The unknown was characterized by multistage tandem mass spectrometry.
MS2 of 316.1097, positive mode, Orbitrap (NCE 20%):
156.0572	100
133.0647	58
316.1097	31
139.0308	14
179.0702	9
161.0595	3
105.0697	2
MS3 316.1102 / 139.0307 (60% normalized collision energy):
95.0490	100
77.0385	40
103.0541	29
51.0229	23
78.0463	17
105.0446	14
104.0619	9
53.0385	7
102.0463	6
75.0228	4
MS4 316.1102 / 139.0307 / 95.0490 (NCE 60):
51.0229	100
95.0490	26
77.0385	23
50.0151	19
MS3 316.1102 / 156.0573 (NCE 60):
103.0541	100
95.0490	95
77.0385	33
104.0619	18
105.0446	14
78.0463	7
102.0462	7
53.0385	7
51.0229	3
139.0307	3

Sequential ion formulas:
C18H19ClNO2+, minus C10H11NO2 gives C8H8Cl+
C18H19ClNO2+, minus C10H8O2 gives C8H11ClN+
- What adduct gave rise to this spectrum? [M+H]+
- Proposed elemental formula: C18H18ClNO2
- Suggested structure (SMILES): O=C(NCCc1cccc(Cl)c1)C1COc2ccccc2C1
